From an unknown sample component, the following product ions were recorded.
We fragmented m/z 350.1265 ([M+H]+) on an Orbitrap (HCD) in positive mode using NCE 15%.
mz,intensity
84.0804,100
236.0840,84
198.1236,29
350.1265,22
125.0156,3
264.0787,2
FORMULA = C17H20ClN3O3
SMILES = COCc1noc(C2CCCCN2C(=O)Cc2ccccc2Cl)n1
